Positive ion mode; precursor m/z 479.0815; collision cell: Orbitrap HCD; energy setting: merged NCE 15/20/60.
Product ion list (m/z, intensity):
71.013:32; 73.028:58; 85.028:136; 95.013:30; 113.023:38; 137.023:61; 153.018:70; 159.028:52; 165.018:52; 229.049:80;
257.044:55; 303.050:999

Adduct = [M+H]+
Formula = C21H18O13
Class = Flavonoid glycosides
Smiles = O=C(O)C1OC(Oc2c(-c3ccc(O)c(O)c3)oc3cc(O)cc(O)c3c2=O)C(O)C(O)C1O
Name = quercetin 3-O-glucuronide
